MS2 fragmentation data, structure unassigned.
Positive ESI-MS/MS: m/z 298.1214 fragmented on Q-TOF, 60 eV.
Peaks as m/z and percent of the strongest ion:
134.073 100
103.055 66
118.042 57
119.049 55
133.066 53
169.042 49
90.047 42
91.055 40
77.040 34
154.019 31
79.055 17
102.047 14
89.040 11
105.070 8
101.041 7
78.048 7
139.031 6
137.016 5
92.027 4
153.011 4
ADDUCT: [M+H]+
FORMULA: C15H20ClNO3
NAME: N-[2-(2-chloro-4-methoxyphenyl)ethyl]oxane-3-carboxamide
SMILES: COc1ccc(CCNC(=O)C2CCCOC2)c(Cl)c1
